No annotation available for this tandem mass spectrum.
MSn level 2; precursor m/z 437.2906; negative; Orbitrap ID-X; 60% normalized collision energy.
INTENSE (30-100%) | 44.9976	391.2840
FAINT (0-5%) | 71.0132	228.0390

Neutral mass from [M+HCOO]-: 437.2906 - 44.9982 = 392.2924 Da.
How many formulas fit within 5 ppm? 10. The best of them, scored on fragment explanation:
C22H42F2OS -0.1 ppm, 98%
C24H40O4 -0.7 ppm, 98%
C25H41FS +2.8 ppm, 98%
C15H34F2N10 -3.1 ppm, 98%
Tie-break: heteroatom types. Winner C24H40O4 (-0.7 ppm, RDBE 5); runner-up C25H41FS needs more element kinds.
Here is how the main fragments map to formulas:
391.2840 C24H39O4-, loss of formic acid from the adduct (CH2O2)
44.9976 CHO2-, loss of C24H40O4
Predicted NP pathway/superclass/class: Terpenoids / Steroids
Reported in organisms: Homo sapiens
Answer: C24H40O4, CC(CCC(=O)O)C1CCC2C3C(O)CC4CC(O)CCC4(C)C3CCC12C
